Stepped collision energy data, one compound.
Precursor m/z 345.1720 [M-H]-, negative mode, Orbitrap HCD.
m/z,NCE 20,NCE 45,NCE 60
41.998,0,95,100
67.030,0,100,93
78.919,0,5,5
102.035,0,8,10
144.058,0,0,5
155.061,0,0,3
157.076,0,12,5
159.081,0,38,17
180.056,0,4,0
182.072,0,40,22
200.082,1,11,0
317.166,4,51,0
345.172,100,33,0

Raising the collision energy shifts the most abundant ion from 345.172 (C21H21N4O-) to 41.998 (CNO-).
FRAGMENTS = 200.082 C11H10N3O-, 182.072 C11H8N3-, 157.076 C10H9N2-, 67.030 C3H3N2-, 41.998 CNO-
FORMULA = C21H22N4O
SMILES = CC(C)c1ccc(C=NNC(=O)c2cccc(Cn3cccn3)c2)cc1
